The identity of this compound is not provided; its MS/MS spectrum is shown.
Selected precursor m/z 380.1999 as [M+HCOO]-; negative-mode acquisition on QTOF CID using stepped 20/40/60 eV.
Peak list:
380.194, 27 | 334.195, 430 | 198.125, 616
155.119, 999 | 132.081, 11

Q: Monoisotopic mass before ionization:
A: 335.2009
Q: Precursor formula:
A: C19H27FN3O4-
Q: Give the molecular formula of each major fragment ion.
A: 334.195 C18H25FN3O2-; 198.125 C9H16N3O2-; 155.119 C8H15N2O-
Q: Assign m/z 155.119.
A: C8H15N2O-
Q: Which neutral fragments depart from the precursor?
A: CH2O2 (formic acid from the adduct) to 334.195
Q: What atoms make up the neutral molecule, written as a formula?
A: C18H26FN3O2
Q: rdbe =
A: 7
Q: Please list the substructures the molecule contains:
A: amide, urea, benzene ring, aryl fluoride
Q: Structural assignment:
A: CC(Cc1ccccc1F)NC(=O)NCCNC(=O)C1CCCC1
